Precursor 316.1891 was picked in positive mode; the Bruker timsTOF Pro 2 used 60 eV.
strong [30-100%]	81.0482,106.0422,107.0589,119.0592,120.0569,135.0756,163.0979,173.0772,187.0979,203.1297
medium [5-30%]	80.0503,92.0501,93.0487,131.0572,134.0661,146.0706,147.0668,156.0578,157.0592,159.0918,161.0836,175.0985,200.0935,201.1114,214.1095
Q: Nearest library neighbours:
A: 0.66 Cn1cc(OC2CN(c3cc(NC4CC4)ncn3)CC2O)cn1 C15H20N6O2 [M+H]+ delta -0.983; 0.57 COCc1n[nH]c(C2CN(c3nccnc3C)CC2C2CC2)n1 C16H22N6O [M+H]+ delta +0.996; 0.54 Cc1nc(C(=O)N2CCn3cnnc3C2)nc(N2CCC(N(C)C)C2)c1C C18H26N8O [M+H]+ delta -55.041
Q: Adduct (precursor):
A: [M+H]+
Q: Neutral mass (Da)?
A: 315.1808
Q: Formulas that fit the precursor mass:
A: C17H24F3NO (+2.6 ppm), C15H21N7O (+3.4 ppm), C15H29N3S2 (+4.9 ppm), C19H25NO3 (-5.1 ppm), C12H27F2N3O2S (+8.3 ppm); 21 CHNOPSFCl formulas within 10 ppm
Q: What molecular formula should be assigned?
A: C15H21N7O
Q: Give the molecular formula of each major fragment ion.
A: 203.1297 C11H15N4+; 187.0979 C10H11N4+; 163.0979 C8H11N4+; 120.0569 C6H6N3+; 107.0589 C6H7N2+
Q: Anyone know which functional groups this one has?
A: methoxy, pyrrolidine, pyrimidine
Q: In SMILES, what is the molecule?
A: N1(c2cc(NC3CC3)ncn2)CC(OC)C(c2cn(C)nn2)C1
Q: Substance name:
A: N-cyclopropyl-6-[(3S,4S)-3-methoxy-4-(1-methyl-1H-1,2,3-triazol-4-yl)pyrrolidin-1-yl]pyrimidin-4-amine
